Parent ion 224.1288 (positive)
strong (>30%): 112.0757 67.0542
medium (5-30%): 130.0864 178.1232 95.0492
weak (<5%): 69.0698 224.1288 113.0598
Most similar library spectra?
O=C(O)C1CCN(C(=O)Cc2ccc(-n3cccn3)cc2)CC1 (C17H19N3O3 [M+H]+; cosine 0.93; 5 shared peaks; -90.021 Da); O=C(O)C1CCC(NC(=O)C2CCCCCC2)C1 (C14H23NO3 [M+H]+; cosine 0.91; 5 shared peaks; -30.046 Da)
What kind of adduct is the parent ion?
[M+H]+
Which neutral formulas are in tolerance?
C9H18FNO4 (-2.1 ppm), C12H17NO3 (+3.0 ppm), C10H19F2NS (+4.0 ppm)
Formula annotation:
C12H17NO3
Which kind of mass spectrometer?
Orbitrap ID-X
Collision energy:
30% (normalized)
